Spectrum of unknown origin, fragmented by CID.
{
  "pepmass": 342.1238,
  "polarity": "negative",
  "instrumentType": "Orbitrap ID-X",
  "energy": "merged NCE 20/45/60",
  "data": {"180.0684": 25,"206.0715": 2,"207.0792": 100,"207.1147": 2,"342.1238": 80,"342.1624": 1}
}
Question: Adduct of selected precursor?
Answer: [M-H]-
Question: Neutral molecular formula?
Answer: C21H17N3O2
Question: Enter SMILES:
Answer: c1cc(NCc2ccc3c(c2)OCO3)cc(-c2nc3ccccc3[nH]2)c1
Question: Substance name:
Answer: 3-(1H-benzimidazol-2-yl)-N-(1,3-benzodioxol-5-ylmethyl)aniline
